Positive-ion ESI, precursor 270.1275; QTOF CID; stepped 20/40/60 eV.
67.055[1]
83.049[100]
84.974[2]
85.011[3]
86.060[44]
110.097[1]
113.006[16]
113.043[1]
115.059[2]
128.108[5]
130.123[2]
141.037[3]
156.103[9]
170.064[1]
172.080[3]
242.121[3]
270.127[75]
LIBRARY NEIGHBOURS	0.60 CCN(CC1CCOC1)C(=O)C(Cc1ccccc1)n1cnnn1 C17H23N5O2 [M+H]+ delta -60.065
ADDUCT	[M+H]+
NEUTRAL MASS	269.1198
CANDIDATE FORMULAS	C10H13F2N7 (+0.6 ppm), C12H19N3O2S (+1.6 ppm), C10H24NO3PS (-4.6 ppm), C7H20ClN7S (+4.8 ppm), C9H18ClF2N5 (-6.2 ppm); 19 CHNOPSFCl formulas within 10 ppm
FORMULA	C12H19N3O2S
FRAGMENTS	156.103 C8H14NO2+; 128.108 C7H14NO+; 86.060 C4H8NO+; 83.049 C5H7O+
SMILES	CCc1nnsc1C(=O)N(CC)CC1CCOC1
